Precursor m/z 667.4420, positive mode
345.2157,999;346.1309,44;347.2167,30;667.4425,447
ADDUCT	[2M+Na]+
FORMULA	C18H30N2O3
INSTRUMENT	Bruker timsTOF Pro 2
COLLISION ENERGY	20 eV
CCS	254.8
